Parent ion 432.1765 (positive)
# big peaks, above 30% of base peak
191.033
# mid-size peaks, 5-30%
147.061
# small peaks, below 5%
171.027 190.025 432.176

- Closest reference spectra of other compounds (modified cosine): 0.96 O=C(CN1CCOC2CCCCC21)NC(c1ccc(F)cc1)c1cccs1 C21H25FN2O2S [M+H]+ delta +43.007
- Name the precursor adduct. [M+H]+
- Candidate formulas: C23H30NO3PS (+1.9 ppm), C22H26FN3O3S (+3.1 ppm), C15H23F2N9O2S (+6.7 ppm); 156 CHNOPSFCl formulas within 10 ppm
- Candidate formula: C22H26FN3O3S
- How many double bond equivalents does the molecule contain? 11
- Inferred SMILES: c1(F)ccc(C(NC(=O)CN2CCN(C(=O)C3CCCO3)CC2)c2cccs2)cc1
- MS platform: Bruker timsTOF Pro 2
- CE: stepped 20/40/60 eV
- Collision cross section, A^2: 213.2
